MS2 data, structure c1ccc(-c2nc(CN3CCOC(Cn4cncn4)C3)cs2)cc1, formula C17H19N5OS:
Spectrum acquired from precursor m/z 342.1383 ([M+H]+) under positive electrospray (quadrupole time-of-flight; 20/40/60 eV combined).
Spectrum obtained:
S (above 30% of base peak): 174.038 [C10H8NS+], 342.139 [C17H20N5OS+]
M (5-30%): 70.995, 104.050, 176.037
W (below 5%): 147.027, 273.106 [C15H17N2OS+]
CCS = 177.2
